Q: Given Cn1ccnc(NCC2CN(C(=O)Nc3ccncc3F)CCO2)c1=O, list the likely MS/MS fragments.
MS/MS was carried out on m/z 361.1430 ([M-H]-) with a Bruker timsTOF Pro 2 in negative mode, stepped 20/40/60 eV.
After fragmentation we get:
mz,intensity,formula
81.033,4,C5H5O-
96.056,4,C4H6N3-
109.028,7,
111.036,11,C5H4FN2-
124.051,41,C5H6N3O-
138.067,5,C6H8N3O-
150.067,3,C7H8N3O-
166.062,22,C7H8N3O2-
205.109,8,C10H13N4O-
223.121,100,
361.144,81,C16H18FN6O3-
Collision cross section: 193.1
